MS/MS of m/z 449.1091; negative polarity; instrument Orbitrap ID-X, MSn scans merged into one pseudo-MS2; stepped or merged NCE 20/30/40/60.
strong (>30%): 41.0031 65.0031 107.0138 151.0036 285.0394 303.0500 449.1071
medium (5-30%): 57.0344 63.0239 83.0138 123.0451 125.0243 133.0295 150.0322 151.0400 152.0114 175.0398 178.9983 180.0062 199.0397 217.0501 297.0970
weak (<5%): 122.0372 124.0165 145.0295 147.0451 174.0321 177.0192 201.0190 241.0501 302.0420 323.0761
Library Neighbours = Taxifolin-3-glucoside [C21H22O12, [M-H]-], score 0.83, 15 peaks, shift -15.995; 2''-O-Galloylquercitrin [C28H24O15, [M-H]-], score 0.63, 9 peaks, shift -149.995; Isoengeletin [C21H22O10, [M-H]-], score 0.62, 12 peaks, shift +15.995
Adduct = [M-H]-
Neutral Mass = 450.1162
Formula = C21H22O11
Class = Flavonoid glycosides
Name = Astilbin
Smiles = CC1OC(OC2C(=O)c3c(O)cc(O)cc3OC2c2ccc(O)c(O)c2)C(O)C(O)C1O
Reported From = Smilax glabra, Vitis vinifera and others
